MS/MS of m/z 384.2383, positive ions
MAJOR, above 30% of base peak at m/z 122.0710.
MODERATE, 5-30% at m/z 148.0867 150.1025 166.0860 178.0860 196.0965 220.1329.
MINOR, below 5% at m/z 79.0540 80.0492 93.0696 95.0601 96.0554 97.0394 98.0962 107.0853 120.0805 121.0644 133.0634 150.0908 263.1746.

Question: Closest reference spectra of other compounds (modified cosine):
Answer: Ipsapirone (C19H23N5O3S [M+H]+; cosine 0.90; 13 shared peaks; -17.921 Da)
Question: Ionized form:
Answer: [M+H]+
Question: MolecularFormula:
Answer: C21H29N5O2
Question: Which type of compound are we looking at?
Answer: Organoheterocyclic compounds > Diazinanes > Piperazines
Question: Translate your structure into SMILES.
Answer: n1cccnc1N1CCN(CCCCN2C(=O)C3C4CCC(C4)C3C2=O)CC1
Question: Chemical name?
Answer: Tandospirone
Question: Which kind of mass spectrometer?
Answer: Orbitrap ID-X
Question: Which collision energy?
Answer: 60% (normalized)
